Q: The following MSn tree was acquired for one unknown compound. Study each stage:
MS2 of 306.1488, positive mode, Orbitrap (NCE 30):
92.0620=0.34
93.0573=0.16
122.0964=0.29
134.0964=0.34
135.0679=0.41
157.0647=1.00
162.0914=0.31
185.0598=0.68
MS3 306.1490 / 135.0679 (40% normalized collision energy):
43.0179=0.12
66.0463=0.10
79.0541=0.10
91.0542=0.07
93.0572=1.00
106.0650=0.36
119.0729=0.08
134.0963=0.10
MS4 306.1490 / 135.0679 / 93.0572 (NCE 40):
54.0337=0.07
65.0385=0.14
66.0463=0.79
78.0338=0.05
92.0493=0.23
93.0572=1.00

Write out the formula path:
C20H20NO2+, minus C12H11O gives C8H9NO+, minus C2H2O gives C6H7N+
Adduct	[M+H]+
Formula	C20H19NO2
Smiles	CCN(C(=O)COc1cccc2ccccc12)c1ccccc1
